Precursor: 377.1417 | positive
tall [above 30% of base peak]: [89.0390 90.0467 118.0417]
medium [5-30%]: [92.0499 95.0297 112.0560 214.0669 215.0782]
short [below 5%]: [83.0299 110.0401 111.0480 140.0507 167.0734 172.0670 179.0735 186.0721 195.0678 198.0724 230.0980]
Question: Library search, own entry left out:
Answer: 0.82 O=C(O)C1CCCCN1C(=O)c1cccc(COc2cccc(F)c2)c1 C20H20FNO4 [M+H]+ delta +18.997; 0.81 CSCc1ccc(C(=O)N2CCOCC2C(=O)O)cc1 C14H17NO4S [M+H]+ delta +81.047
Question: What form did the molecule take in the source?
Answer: [M+H]+
Question: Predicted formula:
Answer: C21H17FN4O2
Question: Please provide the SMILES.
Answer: N(C(=O)c1ccc(Cn2nnc3ccccc32)cc1)c1ccc(F)cc1OC
Question: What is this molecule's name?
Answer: 4-[(1H-1,2,3-benzotriazol-1-yl)methyl]-N-(4-fluoro-2-methoxyphenyl)benzamide
Question: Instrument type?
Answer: Bruker timsTOF Pro 2
Question: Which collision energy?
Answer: 60 eV
Question: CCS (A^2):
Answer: 200.3
